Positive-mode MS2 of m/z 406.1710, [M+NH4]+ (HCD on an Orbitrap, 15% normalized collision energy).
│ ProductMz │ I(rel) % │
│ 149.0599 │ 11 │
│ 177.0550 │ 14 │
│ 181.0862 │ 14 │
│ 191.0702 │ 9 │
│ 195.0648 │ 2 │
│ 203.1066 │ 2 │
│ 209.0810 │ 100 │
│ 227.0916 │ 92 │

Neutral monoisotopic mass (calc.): 388.1369. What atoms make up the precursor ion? C17H28NO10+. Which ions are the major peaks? 227.0916 C11H15O5+; 209.0810 C11H13O4+; 177.0550 C10H9O3+. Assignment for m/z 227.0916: C11H15O5+. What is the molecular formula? C17H24O10. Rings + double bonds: 6. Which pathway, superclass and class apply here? Terpenoids; Monoterpenoids. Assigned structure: O(C)C(=O)C1=COC(OC2OC(CO)C(O)C(O)C2O)C2C(CO)=CCC12. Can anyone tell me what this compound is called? Geniposide.
